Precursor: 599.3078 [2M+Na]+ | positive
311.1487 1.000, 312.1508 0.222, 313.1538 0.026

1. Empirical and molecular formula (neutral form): C15H20N4O2
2. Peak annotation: 311.1487 C15H20N4NaO2+
3. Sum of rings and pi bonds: 8
4. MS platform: Bruker timsTOF Pro 2
5. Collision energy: 40 eV
6. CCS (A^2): 233.7
